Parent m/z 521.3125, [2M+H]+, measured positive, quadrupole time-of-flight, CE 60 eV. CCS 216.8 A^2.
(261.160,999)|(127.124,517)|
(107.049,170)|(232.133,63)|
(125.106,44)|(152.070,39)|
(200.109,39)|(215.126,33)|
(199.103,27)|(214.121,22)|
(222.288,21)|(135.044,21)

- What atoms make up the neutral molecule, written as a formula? C15H20N2O2
- Predicted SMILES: O=C(Cc1cccc(O)c1)N1CCC2(CCNC2)C1
